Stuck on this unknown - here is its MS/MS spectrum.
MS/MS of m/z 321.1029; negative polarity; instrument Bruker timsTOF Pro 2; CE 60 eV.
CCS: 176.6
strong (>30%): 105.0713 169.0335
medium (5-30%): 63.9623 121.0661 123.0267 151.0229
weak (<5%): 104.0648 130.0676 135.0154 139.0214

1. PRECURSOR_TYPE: [M-H]-
2. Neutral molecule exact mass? 322.1100
3. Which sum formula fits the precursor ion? C14H17N4O3S-
4. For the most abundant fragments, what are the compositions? 169.0335 C8H9O2S-; 151.0229 C8H7OS-; 139.0214 C7H7OS-; 123.0267 C7H7S-; 105.0713 C8H9-; 104.0648 C8H8-; 63.9623 O2S-
5. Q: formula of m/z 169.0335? C8H9O2S-
6. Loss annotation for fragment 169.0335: C6H8N4O
7. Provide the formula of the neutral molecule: C14H18N4O3S
8. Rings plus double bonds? 8
9. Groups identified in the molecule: amide, aniline nitrogen, sulfonamide, benzene ring, pyrazole
10. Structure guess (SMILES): CCn1cc(NS(=O)(=O)c2ccc(C)cc2C)c(C(N)=O)n1
11. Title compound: 4-(2,4-dimethylbenzenesulfonamido)-1-ethyl-1H-pyrazole-3-carboxamide
